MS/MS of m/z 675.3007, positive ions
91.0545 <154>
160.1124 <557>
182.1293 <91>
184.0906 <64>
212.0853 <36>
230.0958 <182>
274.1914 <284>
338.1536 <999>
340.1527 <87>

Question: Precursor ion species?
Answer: [2M+H]+
Question: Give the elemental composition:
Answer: C16H23N3O3S
Question: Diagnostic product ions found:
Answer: 91.0545 = benzyl/tropylium
Question: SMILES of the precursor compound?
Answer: O=S(=O)(Cc1ccccc1)N1CCCC1C(=O)N1CCNCC1
Question: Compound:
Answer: 1-(1-phenylmethanesulfonylpyrrolidine-2-carbonyl)piperazine
Question: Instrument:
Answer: Bruker timsTOF Pro 2
Question: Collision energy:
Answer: stepped 20/40/60 eV
Question: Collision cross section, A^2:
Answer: 250.6
